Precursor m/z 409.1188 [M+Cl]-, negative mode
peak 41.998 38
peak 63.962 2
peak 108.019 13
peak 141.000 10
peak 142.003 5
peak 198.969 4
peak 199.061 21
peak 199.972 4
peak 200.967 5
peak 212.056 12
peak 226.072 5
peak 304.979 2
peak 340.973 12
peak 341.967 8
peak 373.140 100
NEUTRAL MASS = 374.1491
FORMULA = C20H18N6O2
DIAGNOSTIC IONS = 41.998 = cyanate
CLASS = Benzenoids > Benzene and substituted derivatives > Anilides
GROUPS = amide; benzene ring; pyridine; imidazole
SMILES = Cc1ccc(C)c(NC(=O)Cn2cnc(-c3noc(-c4ccncc4)n3)c2)c1
INSTRUMENT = Orbitrap ID-X
COLLISION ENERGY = NCE 15/20/60 merged
